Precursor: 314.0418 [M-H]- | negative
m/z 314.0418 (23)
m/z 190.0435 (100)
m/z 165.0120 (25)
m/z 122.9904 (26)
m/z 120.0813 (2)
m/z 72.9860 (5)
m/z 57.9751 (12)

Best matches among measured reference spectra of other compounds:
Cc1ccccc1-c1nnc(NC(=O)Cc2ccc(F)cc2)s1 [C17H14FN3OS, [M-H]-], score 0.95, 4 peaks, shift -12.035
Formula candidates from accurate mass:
C14H15ClFNO2S (-1.7 ppm), C15H13N3OS2 (-2.9 ppm), C8H15F5NO2PS (+3.0 ppm); 36 CHNOPSFCl formulas within 5 ppm
From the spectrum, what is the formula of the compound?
C15H13N3OS2
Key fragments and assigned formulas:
190.0435 C9H8N3S-; 122.9904 C6H3OS-
What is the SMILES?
n1nc(NC(=O)Cc2cccs2)sc1Cc1ccccc1
Which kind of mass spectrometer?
Orbitrap ID-X
Collision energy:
30% (normalized)
